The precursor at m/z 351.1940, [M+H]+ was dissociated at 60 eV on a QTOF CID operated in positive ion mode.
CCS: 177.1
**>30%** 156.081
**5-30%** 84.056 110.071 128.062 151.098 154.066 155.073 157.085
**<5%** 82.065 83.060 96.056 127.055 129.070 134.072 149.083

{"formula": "C19H22N6O", "smiles": "Cc1nnc2n1CC(C(=O)NCCc1cccc3cccnc13)N(C)C2"}
